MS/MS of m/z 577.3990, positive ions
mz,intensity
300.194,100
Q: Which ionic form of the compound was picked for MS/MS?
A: [2M+Na]+
Q: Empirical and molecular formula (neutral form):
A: C17H27NO2
Q: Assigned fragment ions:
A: 300.194 C17H27NNaO2+
Q: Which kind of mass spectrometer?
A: Bruker timsTOF Pro 2
Q: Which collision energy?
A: 60 eV
Q: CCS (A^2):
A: 243.2
